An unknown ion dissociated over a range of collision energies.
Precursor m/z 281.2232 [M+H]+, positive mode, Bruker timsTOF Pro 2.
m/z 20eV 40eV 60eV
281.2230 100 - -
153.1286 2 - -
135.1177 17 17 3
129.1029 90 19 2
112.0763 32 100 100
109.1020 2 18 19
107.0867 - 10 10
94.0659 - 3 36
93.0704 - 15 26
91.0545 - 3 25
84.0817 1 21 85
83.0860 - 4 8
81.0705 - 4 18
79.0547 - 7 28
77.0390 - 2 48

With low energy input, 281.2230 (C16H29N2O2+) is the prominent product ion; with high energy input, 112.0763 (C6H10NO+) is.
Q: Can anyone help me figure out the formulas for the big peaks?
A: 135.1177 C10H15+, 129.1029 C6H13N2O+, 112.0763 C6H10NO+, 109.1020 C8H13+, 107.0867 C8H11+, 94.0659 C6H8N+, 93.0704 C7H9+, 91.0545 C7H7+
Q: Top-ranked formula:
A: C16H28N2O2
Q: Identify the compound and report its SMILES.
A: CC(CC(=O)N1CCC(C(N)=O)CC1)C1CCCCC1
